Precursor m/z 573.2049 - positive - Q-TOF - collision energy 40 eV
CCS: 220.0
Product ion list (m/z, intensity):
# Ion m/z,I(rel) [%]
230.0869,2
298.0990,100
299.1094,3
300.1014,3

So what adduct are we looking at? [2M+Na]+
Monoisotopic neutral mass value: 275.1081
Which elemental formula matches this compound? C11H15F2N3O3
